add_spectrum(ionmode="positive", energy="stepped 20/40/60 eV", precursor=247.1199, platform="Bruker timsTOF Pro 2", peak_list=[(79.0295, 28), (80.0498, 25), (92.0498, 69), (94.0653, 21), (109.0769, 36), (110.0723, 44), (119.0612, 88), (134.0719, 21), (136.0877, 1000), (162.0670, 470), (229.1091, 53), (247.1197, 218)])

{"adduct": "[M+H]+", "candidate_formulas": "C10H19N2O3P (-2.9 ppm), C11H19ClN2O2 (-3.6 ppm), C12H14N4O2 (+3.9 ppm), C7H14F4N4O (+9.1 ppm), C11H18O6 (+9.3 ppm); 12 CHNOPSFCl formulas within 10 ppm", "formula": "C12H14N4O2", "precursor_ion": "C12H15N4O2+", "neutral_losses": "H2O (water) to 229.1091", "smiles": "O=C(NCC#CCO)Nc1ccc(C2CC2)nn1"}
